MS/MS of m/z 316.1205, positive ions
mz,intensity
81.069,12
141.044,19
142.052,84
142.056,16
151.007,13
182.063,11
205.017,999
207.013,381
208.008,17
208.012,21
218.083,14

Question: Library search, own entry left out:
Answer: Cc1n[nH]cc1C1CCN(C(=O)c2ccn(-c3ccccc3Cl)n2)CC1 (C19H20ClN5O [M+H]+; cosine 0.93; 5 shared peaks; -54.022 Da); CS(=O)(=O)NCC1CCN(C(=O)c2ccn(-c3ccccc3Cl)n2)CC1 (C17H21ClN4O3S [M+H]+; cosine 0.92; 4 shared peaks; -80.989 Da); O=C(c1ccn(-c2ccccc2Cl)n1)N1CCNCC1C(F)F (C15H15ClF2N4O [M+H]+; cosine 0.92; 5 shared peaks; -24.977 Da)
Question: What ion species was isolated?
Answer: [M+H-NH3]+
Question: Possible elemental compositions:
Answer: C17H21ClN4O (-1.9 ppm), C15H25O6P (+2.7 ppm), C11H26Cl2N4O3 (+4.7 ppm), C8H22F2N8S2 (+6.3 ppm), C20H25ClS (+9.7 ppm); 56 CHNOPSFCl formulas within 10 ppm
Question: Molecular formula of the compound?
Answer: C17H21ClN4O
Question: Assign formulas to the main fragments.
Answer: 205.017 C10H6ClN2O+, 142.052 C9H6N2+
Question: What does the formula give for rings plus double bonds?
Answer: 9
Question: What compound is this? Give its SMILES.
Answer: CC(N)C1CCCN(C(=O)c2ccn(-c3cccc(Cl)c3)n2)C1
Question: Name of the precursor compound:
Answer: 1-{1-[1-(3-chlorophenyl)-1H-pyrazole-3-carbonyl]piperidin-3-yl}ethan-1-amine
Question: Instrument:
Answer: Bruker timsTOF Pro 2
Question: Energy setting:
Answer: 40 eV
Question: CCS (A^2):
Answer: 175.2
